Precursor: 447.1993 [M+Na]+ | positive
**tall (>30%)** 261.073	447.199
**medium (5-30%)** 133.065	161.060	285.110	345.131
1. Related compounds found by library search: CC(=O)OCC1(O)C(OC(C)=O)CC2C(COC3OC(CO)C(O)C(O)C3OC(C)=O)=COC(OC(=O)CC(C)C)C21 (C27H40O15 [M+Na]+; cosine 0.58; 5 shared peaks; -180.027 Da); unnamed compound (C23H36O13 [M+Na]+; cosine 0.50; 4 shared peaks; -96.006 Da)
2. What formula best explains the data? C22H32O8
3. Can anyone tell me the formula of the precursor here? C22H32NaO8+
4. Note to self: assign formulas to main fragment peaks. 345.131 C17H22NaO6+, 285.110 C15H18NaO4+, 261.073 C12H14NaO5+, 161.060 C10H9O2+, 133.065 C9H9O+
5. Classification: Prenol lipids / Monoterpenoids
6. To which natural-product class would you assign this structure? Terpenoids > Monoterpenoids > Iridoids monoterpenoids
7. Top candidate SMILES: CC(=O)OC1CC2C(COC(=O)CC(C)C)=COC(OC(=O)CC(C)C)C2C12CO2
8. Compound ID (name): Didrovaltrate
9. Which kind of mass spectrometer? Orbitrap ID-X
10. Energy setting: NCE 20
